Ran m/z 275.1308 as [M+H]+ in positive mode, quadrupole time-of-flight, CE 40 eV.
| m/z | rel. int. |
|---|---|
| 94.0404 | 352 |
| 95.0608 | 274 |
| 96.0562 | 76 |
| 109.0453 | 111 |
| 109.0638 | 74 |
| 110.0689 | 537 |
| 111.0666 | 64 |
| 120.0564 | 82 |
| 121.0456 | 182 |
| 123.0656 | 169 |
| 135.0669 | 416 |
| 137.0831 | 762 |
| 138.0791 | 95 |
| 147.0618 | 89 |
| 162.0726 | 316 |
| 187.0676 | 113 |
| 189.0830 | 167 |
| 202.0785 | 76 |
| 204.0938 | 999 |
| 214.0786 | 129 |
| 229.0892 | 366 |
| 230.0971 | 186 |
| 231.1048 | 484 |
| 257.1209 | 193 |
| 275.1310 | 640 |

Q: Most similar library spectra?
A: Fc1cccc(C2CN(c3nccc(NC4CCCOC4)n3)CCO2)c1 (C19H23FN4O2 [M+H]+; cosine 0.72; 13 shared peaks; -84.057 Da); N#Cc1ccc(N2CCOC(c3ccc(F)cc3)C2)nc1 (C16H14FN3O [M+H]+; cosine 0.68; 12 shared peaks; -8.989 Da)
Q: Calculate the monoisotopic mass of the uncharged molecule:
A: 274.1230
Q: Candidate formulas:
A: C14H15FN4O (+1.9 ppm), C8H17F3N4O3 (-6.4 ppm), C7H12F2N10 (+7.6 ppm), C11H21F3O2S (+7.6 ppm), C10H21ClF2N2O2 (-8.9 ppm); 21 CHNOPSFCl formulas within 10 ppm
Q: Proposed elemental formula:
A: C14H15FN4O
Q: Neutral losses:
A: H2O (water) to 257.1209
Q: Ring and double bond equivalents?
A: 9
Q: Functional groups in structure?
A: benzene ring; morpholine; pyrimidine; aryl fluoride
Q: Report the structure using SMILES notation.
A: Nc1nccc(N2CCOC(c3ccc(F)cc3)C2)n1
Q: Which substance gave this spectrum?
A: 4-[2-(4-fluorophenyl)morpholin-4-yl]pyrimidin-2-amine
